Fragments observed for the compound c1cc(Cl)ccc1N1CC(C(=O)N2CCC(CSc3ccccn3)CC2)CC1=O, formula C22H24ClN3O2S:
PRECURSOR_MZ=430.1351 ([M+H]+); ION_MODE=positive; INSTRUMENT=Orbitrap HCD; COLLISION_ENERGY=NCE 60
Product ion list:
mz,intensity,formula
79.0541,4,C6H7+
81.0697,35,C6H9+
96.0443,3,C5H6NO+
98.0963,92,C6H12N+
100.0392,15,C4H6NO2+
112.0214,41,C5H6NS+
124.0214,15,C6H6NS+
140.0260,100,C7H7ClN+
152.1068,12,C9H14NO+
180.1019,5,C10H14NO2+
192.0840,7,C11H14NS+
194.0366,4,C10H9ClNO+
291.1162,7,C15H19N2O2S+
